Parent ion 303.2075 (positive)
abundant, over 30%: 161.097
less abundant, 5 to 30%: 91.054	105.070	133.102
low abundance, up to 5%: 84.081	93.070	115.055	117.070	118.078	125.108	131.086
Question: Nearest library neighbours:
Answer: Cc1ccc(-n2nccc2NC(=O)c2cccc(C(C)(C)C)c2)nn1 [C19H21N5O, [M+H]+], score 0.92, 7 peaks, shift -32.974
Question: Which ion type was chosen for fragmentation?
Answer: [M+H]+
Question: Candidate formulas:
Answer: C18H26N2O2 (+2.6 ppm), C16H31O3P (-2.8 ppm), C13H27ClN6 (+5.5 ppm), C11H23FN8O (+7.7 ppm), C13H24F2N6 (-9.4 ppm); 11 CHNOPSFCl formulas within 10 ppm
Question: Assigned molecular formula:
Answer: C18H26N2O2
Question: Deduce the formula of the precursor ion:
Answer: C18H27N2O2+
Question: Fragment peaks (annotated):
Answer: 161.097 C11H13O+, 133.102 C10H13+
Question: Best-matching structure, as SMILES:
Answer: CNC(=O)C1(C)CCN(C(=O)c2cccc(C(C)(C)C)c2)C1
Question: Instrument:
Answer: Bruker timsTOF Pro 2
Question: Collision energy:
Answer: 40 eV
Question: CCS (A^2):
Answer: 178.4
